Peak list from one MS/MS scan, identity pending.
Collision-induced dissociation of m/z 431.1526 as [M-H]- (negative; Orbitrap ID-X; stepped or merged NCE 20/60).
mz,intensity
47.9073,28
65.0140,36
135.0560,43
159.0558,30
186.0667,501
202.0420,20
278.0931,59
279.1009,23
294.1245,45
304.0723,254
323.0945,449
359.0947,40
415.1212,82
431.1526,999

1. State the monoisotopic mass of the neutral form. 432.1598
2. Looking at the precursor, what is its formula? C24H20FN4O3-
3. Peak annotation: 415.1212 C23H16FN4O3-, 359.0947 C20H12FN4O2-, 323.0945 C17H12FN4O2-, 304.0723 C17H10N3O3-, 294.1245 C17H16N3O2-, 278.0931 C16H12N3O2-, 186.0667 C10H8N3O-, 65.0140 C3HN2-
4. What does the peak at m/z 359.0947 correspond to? C20H12FN4O2-
5. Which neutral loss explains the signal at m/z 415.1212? CH4
6. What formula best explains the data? C24H21FN4O3
7. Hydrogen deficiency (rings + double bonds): 16
8. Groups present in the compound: amide, ketone, methoxy, aniline nitrogen, benzene ring, pyrazole, aryl fluoride
9. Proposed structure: COc1ccc(C2C3=C(CCCC3=O)Nc3c(C(=O)Nc4ccc(F)cc4)cnn32)cc1
10. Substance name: N-(4-FLUOROPHENYL)-9-(4-METHOXYPHENYL)-8-OXO-4H,5H,6H,7H,8H,9H-PYRAZOLO[3,2-B]QUINAZOLINE-3-CARBOXAMIDE
